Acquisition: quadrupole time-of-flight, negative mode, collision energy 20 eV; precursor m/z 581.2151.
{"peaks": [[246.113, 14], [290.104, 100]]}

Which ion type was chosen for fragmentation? [2M-H]-
neutral_monoisotopic_mass: 291.1107
What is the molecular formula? C15H17NO5
functional_groups: carboxylic acid, amide, furan
Structure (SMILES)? c1cc(C(=O)O)oc1CNC(=O)c1cc(C(C)C)oc1C
